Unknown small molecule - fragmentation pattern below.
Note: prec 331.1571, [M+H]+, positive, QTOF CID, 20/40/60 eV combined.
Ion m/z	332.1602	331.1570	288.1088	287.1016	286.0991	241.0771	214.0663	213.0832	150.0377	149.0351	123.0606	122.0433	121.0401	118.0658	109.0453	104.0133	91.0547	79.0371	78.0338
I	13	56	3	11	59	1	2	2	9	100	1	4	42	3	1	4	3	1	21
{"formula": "C17H19FN4O2", "smiles": "CN(C)Cc1ccc(CNC(=O)c2ccc(C(N)=O)nc2)cc1F"}
